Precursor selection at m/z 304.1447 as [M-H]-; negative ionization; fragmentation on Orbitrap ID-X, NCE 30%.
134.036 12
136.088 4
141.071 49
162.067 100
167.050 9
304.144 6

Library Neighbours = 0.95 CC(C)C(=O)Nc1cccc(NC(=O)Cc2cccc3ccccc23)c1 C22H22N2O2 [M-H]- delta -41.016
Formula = C19H19N3O
Fragments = 167.050 C12H7O-; 162.067 C8H8N3O-; 141.071 C11H9-; 136.088 C7H10N3-; 134.036 C6H4N3O-
Smiles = O=C(Cc1ccc2ccccc2c1)Nc1cc(C2CCC2)[nH]n1
Name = CDK5 inhibitor 20-223
